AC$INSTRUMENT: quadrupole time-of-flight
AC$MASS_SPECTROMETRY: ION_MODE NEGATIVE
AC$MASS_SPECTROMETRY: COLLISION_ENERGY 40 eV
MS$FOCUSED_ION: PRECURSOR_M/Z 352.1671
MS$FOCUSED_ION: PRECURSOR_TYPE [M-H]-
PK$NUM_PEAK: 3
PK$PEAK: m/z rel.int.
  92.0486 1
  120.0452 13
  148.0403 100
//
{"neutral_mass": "353.1739", "formula": "C20H23N3O3", "fragments": "148.0403 C8H6NO2-; 120.0452 C7H6NO-", "smiles": "c1cc(NC(=O)C2CCCC(=O)N2C)c(C)cc1OCc1cccnc1"}
